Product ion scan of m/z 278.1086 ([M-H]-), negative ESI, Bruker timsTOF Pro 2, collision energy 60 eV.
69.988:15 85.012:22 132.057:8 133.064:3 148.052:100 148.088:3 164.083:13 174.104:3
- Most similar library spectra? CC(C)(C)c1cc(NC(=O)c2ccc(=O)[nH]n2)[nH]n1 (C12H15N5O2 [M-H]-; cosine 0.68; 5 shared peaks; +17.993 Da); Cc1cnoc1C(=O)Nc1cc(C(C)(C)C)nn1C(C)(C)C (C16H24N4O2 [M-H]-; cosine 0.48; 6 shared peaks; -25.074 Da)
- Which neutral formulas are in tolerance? C12H17N5OS (+1.8 ppm), C10H22N3O2PS (-4.1 ppm), C14H18ClN3O (+7.3 ppm), C12H14FN5O2 (+9.8 ppm); 21 CHNOPSFCl formulas within 10 ppm
- Formula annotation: C12H17N5OS
- Which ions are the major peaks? 164.083 C8H10N3O-; 148.052 C7H6N3O-; 132.057 C7H6N3-
- Report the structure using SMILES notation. CCc1nnsc1C(=O)Nc1cc(C(C)(C)C)n[nH]1
